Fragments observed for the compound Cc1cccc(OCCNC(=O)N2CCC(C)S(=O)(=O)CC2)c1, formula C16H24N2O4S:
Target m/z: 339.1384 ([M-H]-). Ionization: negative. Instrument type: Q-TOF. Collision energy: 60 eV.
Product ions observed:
63.9634 100
64.9719 6
106.0407 2
107.0502 57
